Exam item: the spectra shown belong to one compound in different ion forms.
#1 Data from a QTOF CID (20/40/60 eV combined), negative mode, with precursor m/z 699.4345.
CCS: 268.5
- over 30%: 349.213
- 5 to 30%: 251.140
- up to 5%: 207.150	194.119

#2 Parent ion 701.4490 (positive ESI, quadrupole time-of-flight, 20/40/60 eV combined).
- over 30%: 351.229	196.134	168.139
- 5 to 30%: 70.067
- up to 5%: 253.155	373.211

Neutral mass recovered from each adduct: 350.2209 from 699.4345 as [2M-H]-; 350.2209 from 701.4490 as [2M+H]+.
1. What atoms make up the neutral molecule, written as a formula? C19H30N2O4
2. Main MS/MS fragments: from the [2M+H]+ precursor, 351.229 C19H31N2O4+, 253.155 C13H21N2O3+, 196.134 C11H18NO2+, 168.139 C10H18NO+, 70.067 C4H8N+
3. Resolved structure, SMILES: CC(C)(C)CC(=O)N1CCCC1C(=O)N1CCC2(CC1)CC2C(=O)O
